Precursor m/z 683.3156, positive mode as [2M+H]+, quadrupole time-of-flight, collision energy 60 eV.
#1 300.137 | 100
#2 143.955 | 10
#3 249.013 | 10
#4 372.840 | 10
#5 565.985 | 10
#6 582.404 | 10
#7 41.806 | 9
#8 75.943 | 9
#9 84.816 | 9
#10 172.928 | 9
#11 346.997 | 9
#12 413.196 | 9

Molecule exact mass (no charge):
341.1551
From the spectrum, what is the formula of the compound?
C16H21F2N3O3
